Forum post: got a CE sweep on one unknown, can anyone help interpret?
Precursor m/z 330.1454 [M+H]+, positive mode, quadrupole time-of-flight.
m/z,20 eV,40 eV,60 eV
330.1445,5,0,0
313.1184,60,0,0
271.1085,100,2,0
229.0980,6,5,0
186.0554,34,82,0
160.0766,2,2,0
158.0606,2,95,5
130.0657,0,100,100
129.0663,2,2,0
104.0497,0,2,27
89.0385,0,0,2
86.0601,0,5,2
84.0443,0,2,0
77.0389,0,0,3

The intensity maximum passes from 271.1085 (C15H15N2O3+) at low energy to 130.0657 (C9H8N+) at high energy.
Label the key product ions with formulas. 313.1184 C17H17N2O4+, 271.1085 C15H15N2O3+, 186.0554 C11H8NO2+, 158.0606 C10H8NO+, 130.0657 C9H8N+. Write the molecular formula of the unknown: C17H19N3O4. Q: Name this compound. 2-[4-(4-methyl-2-phenyl-1,3-oxazole-5-carbonyl)morpholin-3-yl]acetamide. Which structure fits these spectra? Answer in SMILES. Cc1nc(-c2ccccc2)oc1C(=O)N1CCOCC1CC(N)=O.
